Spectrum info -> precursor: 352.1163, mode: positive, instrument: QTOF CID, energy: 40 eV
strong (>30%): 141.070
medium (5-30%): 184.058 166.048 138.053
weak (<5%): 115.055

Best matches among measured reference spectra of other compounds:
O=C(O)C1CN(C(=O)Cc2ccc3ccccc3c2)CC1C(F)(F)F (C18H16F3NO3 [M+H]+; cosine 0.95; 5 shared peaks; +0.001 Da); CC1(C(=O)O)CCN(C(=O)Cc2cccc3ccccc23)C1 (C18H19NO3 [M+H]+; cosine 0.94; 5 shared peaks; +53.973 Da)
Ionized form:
[M+H]+
So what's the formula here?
C18H16F3NO3
Parent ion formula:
C18H17F3NO3+
What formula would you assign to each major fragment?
184.058 C6H9F3NO2+; 166.048 C6H7F3NO+; 141.070 C11H9+; 138.053 C5H7F3N+
SMILES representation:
O=C(O)C1CN(C(=O)Cc2cccc3ccccc23)CC1C(F)(F)F
